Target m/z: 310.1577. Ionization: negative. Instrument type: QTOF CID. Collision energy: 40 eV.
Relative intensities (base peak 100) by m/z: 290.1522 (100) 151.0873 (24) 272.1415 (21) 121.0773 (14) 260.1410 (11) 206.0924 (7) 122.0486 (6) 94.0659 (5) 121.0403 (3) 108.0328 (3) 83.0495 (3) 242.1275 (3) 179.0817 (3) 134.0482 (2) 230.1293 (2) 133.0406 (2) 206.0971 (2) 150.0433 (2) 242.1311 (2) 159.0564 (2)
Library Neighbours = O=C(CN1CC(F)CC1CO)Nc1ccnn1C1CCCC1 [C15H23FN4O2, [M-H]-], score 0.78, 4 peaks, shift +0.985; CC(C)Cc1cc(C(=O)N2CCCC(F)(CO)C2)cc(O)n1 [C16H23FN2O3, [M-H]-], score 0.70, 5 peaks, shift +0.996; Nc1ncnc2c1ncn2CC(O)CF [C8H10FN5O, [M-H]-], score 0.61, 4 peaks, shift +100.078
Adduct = [M-H]-
Candidate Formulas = C15H22FN3O3 (+1.5 ppm), C12H27Cl2N5 (+2.0 ppm), C18H21N3O2 (+5.1 ppm), C8H19F2N9O2 (+6.4 ppm), C23H21N (-7.8 ppm); 25 CHNOPSFCl formulas within 10 ppm
Formula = C15H22FN3O3
Fragments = 290.1522 C15H20N3O3-; 272.1415 C12H19FN3O3-; 206.0924 C10H12N3O2-; 151.0873 C8H11N2O-; 121.0773 C7H9N2-
Groups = amide, alcohol, piperidine, pyrazole
Smiles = O=C(c1c[nH]nc1C1CCOCC1)N1CCCC(F)(CO)C1
